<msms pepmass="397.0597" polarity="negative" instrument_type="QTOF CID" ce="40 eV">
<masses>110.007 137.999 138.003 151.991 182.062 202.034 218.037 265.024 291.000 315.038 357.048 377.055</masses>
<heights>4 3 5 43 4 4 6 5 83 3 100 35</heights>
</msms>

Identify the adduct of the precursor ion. [M-H]-. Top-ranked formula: C18H17ClF2N2O2S. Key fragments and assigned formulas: 377.055 C18H15ClFN2O2S-, 357.048 C18H14ClN2O2S-, 291.000 C13H8ClN2O2S-, 218.037 C12H9ClNO-, 151.991 C7H3ClNO-, 110.007 C5H4NS-. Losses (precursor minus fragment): FH (hydrogen fluoride) to 377.055. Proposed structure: CC(F)(F)C1(C(=O)Nc2ccc(Cl)c(C(=O)NCc3cccs3)c2)CC1.
